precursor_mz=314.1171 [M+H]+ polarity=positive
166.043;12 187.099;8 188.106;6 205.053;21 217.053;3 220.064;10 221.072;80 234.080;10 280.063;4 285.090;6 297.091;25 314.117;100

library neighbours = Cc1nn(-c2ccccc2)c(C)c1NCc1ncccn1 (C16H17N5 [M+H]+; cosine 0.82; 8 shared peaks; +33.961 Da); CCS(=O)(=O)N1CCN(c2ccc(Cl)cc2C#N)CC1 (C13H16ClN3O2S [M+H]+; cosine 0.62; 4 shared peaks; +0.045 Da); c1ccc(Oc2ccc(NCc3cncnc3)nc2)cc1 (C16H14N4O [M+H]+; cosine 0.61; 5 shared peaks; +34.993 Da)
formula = C16H16ClN5
fragments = 297.091 C16H14ClN4+, 234.080 C12H13ClN3+, 221.072 C11H12ClN3+, 220.064 C11H11ClN3+, 217.053 C12H10ClN2+, 205.053 C11H10ClN2+, 187.099 C10H11N4+
groups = benzene ring, pyrazole, pyrimidine, aryl chloride
smiles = CCc1c(NCc2ncccn2)cnn1-c1ccc(Cl)cc1
instrument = Bruker timsTOF Pro 2
collision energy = 20 eV
ccs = 177.9
